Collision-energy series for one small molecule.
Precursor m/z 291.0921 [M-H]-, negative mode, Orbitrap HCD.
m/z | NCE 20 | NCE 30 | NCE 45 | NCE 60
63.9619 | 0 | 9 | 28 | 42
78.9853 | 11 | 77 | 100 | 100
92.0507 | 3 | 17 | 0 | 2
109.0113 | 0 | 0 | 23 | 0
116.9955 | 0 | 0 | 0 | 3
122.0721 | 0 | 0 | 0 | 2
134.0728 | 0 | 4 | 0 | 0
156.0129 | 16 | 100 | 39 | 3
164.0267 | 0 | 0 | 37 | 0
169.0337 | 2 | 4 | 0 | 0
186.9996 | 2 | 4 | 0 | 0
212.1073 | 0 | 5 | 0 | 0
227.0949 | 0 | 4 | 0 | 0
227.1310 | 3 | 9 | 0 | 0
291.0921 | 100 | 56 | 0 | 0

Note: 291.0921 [C13H15N4O2S-] is the top peak at low CE, replaced by 78.9853 [CH3O2S-] once the energy is high.
Q: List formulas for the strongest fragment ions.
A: 156.0129 C6H6NO2S-, 92.0507 C6H6N-, 78.9853 CH3O2S-, 63.9619 O2S-
Q: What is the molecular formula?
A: C13H16N4O2S
Q: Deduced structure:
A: CCc1cc(NCc2ccc(S(C)(=O)=O)nc2)ncn1
